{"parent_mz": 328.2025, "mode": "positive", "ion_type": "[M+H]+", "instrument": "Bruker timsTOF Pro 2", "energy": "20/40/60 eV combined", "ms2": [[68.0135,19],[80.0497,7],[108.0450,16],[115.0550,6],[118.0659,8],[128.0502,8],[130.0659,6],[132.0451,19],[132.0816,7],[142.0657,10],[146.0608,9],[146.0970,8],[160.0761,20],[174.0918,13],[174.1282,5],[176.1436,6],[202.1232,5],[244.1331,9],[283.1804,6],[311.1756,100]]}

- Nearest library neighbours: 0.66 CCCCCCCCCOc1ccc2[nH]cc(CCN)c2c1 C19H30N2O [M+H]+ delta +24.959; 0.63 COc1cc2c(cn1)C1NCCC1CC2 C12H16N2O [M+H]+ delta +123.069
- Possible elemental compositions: C11H27ClFN7O (+0.8 ppm), C19H25N3O2 (+1.7 ppm), C17H24F3N3 (+9.1 ppm); 27 CHNOPSFCl formulas within 10 ppm
- Identify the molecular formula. C19H25N3O2
- Peak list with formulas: 311.1756 C19H23N2O2+; 174.0918 C11H12NO+; 146.0970 C10H12N+; 142.0657 C10H8N+; 132.0451 C8H6NO+; 108.0450 C6H6NO+; 80.0497 C5H6N+; 68.0135 C3H2NO+
- Sum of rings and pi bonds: 9
- Enter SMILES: CCC1(CC)CN(C(=O)c2cc(C(C)(C)N)no2)c2ccccc21
